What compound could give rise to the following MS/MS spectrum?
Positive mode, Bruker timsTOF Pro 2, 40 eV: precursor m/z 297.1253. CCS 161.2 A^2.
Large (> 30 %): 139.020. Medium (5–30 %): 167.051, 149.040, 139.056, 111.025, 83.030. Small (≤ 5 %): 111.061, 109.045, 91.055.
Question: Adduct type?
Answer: [M+H]+
Question: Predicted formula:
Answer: C14H17FN2O4
Question: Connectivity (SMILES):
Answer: CCOc1c(F)cccc1C(=O)N1CCC(O)(C(N)=O)C1
